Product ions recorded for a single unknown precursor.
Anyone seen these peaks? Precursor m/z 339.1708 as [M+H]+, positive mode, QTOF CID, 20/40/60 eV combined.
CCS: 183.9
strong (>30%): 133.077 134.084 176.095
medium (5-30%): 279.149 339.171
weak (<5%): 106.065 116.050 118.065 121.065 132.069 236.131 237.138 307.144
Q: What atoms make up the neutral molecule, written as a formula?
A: C20H22N2O3
Q: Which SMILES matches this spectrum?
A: COC(=O)C(Cc1ccccc1)Nc1ccc2c(c1)CCN2C(C)=O
